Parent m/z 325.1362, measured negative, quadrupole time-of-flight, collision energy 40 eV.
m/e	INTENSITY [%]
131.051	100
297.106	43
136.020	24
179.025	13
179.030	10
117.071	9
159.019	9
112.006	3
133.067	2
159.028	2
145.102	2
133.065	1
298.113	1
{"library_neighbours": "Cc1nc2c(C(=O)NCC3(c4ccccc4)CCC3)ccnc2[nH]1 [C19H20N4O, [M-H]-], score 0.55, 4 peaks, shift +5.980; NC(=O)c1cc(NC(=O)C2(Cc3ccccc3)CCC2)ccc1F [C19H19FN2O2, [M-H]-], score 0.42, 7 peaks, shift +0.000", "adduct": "[M-H]-", "formula": "C19H19FN2O2", "precursor_ion": "C19H18FN2O2-", "fragments": "297.106 C17H14FN2O2-; 159.019 C8H3N2O2-; 136.020 C7H3FNO-; 131.051 C9H7O-; 117.071 C9H9-", "groups": "amide, benzene ring, aryl fluoride", "smiles": "Cc1cccc(C2(C(=O)Nc3ccc(F)c(C(N)=O)c3)CCC2)c1", "name": "2-fluoro-5-[1-(3-methylphenyl)cyclobutaneamido]benzamide"}
